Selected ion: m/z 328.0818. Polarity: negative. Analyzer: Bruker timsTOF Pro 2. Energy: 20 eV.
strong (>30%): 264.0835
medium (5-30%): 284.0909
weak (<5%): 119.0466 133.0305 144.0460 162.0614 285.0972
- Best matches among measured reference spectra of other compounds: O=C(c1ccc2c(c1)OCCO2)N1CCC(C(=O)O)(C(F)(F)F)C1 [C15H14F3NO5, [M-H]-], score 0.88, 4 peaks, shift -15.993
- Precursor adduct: [M-H]-
- Anyone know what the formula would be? C15H17F2NO3S
- Fragment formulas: 284.0909 C14H16F2NOS-, 162.0614 C6H12NO2S-
- Notes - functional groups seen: amide; sulfone; benzene ring; pyrrolidine; aryl fluoride
- SMILES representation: O=C(CCc1cc(F)ccc1F)N1CC2CCS(=O)(=O)C2C1
- Compound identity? (3aS,6aS)-5-[3-(2,5-difluorophenyl)propanoyl]-hexahydro-2H-1lambda6-thieno[2,3-c]pyrrole-1,1-dione
